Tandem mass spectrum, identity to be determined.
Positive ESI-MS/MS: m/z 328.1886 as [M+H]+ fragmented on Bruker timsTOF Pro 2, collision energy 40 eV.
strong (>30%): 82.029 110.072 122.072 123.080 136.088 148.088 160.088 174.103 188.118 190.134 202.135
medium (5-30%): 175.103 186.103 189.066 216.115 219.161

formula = C16H21N7O
smiles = Cn1nncc1C(=O)N1CC(c2nc(C3CC3)n[nH]2)C(C2CC2)C1
